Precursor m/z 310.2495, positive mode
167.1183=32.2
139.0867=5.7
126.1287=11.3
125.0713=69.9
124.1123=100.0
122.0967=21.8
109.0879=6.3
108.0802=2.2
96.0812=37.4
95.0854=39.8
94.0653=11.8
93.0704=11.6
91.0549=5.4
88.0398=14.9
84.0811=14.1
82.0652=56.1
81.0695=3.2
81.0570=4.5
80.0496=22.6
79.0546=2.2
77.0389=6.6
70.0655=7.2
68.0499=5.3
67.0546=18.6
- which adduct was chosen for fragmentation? [M+H]+
- Predicted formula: C17H31N3O2
- Structure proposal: C1(NC(=O)N(C)CC2CCCCC2O)CCN(CC=C)CC1
- Instrument: Bruker timsTOF Pro 2
- CE: 60 eV
- CCS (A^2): 177.2
